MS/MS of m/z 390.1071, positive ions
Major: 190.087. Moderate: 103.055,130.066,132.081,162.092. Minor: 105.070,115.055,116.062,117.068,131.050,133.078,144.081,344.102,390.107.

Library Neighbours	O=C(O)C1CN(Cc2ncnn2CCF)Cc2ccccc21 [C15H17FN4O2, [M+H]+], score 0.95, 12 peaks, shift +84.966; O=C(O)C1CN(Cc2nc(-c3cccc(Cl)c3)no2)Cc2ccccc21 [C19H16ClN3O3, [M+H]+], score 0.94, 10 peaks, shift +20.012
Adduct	[M+H]+
Candidate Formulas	C24H20ClNS (-1.7 ppm), C19H14F3N3O3 (+2.8 ppm), C14H15ClF3N7O (+5.0 ppm), C14H17F2N5O4S (+7.4 ppm), C17H13F6N3O (+9.1 ppm); 152 CHNOPSFCl formulas within 10 ppm
Formula	C19H14F3N3O3
Fragments	162.092 C10H12NO+; 144.081 C10H10N+; 132.081 C9H10N+; 130.066 C9H8N+; 117.068 C9H9+; 103.055 C8H7+
Rdbe	13
Smiles	O=C(O)C1CN(Cc2nc(-c3cc(F)c(F)c(F)c3)no2)Cc2ccccc21
Instrument	Bruker timsTOF Pro 2
Collision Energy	20/40/60 eV combined
Ccs	190.7
